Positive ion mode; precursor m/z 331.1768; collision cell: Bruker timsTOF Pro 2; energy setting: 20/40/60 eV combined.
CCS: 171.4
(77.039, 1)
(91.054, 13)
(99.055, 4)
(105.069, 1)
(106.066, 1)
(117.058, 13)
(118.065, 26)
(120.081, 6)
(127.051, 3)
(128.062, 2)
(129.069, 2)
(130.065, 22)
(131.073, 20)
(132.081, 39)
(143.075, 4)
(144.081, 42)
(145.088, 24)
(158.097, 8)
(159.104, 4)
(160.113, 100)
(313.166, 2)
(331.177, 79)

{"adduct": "[M+H]+", "candidate_formulas": "C9H24ClFN8O2 (+0.1 ppm), C17H22N4O3 (+1.0 ppm), C17H25ClF2N2 (+6.3 ppm); 41 CHNOPSFCl formulas within 10 ppm", "formula": "C17H22N4O3", "smiles": "CN1CC(=O)N(CC(=O)NCC2CCN(C)c3ccccc32)C1=O"}
